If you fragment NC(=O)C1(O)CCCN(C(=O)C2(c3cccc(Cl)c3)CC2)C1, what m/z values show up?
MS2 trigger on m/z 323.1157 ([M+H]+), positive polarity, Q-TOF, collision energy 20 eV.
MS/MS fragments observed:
84.081 3
115.055 4
116.062 4
127.087 39
151.031 100
179.026 69
278.094 24
323.115 80
CCS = 173.2
